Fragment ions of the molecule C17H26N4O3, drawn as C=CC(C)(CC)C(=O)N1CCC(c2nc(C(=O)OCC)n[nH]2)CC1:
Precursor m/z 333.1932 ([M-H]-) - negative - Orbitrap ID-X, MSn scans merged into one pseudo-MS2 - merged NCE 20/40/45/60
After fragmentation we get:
41.014 252
94.041 240 C4H4N3-
138.031 67 C5H4N3O2-
149.083 81 C7H9N4-
166.062 169 C7H8N3O2-
221.104 433 C10H13N4O2-
223.120 70 C10H15N4O2-
333.193 999 C17H25N4O3-
